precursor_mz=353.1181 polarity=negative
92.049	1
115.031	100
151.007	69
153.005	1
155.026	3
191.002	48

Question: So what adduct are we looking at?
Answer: [M-H]-
Question: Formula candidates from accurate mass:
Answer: C19H19ClN4O (+1.8 ppm), C11H20ClF5N4O (+2.2 ppm), C15H27ClO5S (-3.9 ppm), C14H19ClF4N4 (+5.5 ppm), C14H16F6N4 (-7.2 ppm); 92 CHNOPSFCl formulas within 10 ppm
Question: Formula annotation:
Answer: C19H19ClN4O
Question: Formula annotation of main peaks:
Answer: 191.002 C9H4ClN2O-; 151.007 C7H4ClN2-; 115.031 C7H3N2-
Question: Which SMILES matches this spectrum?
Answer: N#Cc1ccc(NC(=O)CN2CCN(c3ccccc3)CC2)cc1Cl
Question: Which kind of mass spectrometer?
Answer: Bruker timsTOF Pro 2
Question: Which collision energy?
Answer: 60 eV
Question: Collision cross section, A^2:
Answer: 192.5
